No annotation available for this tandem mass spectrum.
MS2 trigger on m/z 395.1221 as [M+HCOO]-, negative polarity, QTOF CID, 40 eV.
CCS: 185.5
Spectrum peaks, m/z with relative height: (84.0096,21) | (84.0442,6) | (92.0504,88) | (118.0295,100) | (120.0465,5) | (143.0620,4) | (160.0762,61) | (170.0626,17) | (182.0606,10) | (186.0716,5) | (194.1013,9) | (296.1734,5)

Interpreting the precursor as [M+HCOO]- gives M = 395.1221 - 44.9982, i.e. 350.1239 Da.
Formula: C18H17F3N2O2, -0.9 ppm, RDBE 10 (one of 87 candidates at 10 ppm).
Key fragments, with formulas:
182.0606 C12H8NO-, loss of C7H10F3NO3
160.0762 C10H10NO-, loss of C9H8F3NO3
118.0295 C7H4NO-, loss of C12H14F3NO3
92.0504 C6H6N-, loss of C13H12F3NO4
84.0096 C3H2NO2-, loss of C16H16F3NO2
Here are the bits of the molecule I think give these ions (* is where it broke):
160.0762 *c1ccccc1C1CC(O)CN1*
118.0295 *C(=O)Cc1ccncc1
92.0504 *Cc1ccncc1
Everything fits O=C(Cc1ccncc1)N1CC(O)CC1c1ccccc1C(F)(F)F, a C18H17F3N2O2 molecule.
